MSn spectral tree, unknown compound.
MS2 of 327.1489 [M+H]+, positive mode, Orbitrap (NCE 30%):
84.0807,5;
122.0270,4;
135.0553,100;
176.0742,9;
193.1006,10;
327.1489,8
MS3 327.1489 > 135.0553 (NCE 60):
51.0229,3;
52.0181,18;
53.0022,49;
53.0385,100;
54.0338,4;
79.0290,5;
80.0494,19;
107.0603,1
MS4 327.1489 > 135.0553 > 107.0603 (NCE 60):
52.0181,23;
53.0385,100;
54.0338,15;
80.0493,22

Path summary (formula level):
C14H23N4O3S+ -(C7H16N2O2S)-> C7H7N2O+ -(CO)-> C6H7N2+
Formula	C14H22N4O3S
Smiles	CCc1ncncc1C(=O)NC1CCN(S(=O)(=O)CC)CC1
